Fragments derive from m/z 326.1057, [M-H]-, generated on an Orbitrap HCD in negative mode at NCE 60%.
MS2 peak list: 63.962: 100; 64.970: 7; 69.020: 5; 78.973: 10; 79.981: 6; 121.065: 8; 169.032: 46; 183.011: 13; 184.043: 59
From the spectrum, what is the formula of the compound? C15H21NO5S. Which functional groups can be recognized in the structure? carboxylic acid; sulfonamide; benzene ring. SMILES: CCc1ccccc1S(=O)(=O)NC(CC1CCOC1)C(=O)O.
